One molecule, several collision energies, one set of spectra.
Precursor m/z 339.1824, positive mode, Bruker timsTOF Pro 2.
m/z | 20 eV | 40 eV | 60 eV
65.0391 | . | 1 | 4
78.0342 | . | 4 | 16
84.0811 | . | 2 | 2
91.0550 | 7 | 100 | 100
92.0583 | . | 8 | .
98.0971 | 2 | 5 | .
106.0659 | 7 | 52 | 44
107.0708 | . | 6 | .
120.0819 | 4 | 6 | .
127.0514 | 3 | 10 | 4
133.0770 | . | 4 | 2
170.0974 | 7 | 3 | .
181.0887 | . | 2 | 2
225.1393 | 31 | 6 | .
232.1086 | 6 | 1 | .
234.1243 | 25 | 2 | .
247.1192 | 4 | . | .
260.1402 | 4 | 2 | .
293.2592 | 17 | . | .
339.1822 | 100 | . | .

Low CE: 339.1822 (C19H23N4O2+) most intense. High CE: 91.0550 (C7H7+) most intense.
ADDUCT	[M+H]+
FORMULA	C19H22N4O2
SMILES	CC(c1ccccn1)N(CC(=O)N1CCNC1=O)Cc1ccccc1
